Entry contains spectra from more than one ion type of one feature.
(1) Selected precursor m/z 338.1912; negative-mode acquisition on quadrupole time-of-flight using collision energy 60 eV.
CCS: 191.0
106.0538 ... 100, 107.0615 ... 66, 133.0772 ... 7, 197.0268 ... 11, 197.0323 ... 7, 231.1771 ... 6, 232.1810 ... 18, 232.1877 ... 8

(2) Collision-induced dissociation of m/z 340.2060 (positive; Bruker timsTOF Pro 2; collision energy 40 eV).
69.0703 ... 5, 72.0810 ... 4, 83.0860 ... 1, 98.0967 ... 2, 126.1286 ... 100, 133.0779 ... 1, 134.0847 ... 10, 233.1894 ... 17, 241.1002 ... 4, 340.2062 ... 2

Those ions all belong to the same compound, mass 339.1985 from 338.1912 as [M-H]-; 339.1987 from 340.2060 as [M+H]+.
Elemental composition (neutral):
C17H29N3O2S
Write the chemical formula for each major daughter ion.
from the [M-H]- precursor, 232.1810 C14H22N3-, 133.0772 C8H9N2-, 107.0615 C6H7N2-, 106.0538 C6H6N2-
Molecular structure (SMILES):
c1(NS(=O)(=O)CCC)cccc(NC2CCN(CC)C(C)C2)c1
